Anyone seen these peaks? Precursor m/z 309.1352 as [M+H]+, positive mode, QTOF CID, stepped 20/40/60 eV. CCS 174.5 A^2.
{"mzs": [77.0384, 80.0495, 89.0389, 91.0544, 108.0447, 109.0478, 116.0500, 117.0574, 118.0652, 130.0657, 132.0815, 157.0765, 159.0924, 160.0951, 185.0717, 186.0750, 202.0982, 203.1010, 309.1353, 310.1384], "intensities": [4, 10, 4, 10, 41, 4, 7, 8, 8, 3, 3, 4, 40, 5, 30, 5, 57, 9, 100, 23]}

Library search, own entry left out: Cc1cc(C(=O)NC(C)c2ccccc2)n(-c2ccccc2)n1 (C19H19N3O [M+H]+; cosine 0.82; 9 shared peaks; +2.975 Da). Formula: C17H16N4O2. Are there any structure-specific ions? 77.0384 = phenyl. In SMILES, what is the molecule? c1cccc(-n2nc(C(=O)NCc3ccc(O)nc3)cc2C)c1.
